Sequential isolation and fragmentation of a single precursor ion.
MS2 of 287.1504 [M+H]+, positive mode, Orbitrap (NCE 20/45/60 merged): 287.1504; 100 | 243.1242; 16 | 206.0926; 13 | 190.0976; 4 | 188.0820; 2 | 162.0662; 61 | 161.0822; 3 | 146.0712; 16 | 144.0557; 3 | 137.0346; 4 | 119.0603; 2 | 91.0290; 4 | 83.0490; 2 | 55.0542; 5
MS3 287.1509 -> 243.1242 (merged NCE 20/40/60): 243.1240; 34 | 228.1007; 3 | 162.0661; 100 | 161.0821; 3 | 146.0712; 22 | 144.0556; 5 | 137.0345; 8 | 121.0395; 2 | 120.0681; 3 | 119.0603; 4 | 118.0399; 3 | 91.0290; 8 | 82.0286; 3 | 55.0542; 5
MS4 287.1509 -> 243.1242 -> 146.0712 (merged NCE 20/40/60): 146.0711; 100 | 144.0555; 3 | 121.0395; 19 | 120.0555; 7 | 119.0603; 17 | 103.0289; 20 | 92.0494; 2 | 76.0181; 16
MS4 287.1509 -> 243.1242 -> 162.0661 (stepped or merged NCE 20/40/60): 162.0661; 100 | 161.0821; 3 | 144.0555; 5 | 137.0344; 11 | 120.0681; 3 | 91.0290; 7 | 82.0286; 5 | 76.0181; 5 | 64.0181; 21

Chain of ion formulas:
C15H19N4O2+ -(C2H4O)-> C13H15N4O+ -(C5H7NO)-> C8H8N3+
Predicted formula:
C15H18N4O2
Which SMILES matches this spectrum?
CC1(c2nc(-c3ccnc(N4CCOCC4)c3)no2)CC1
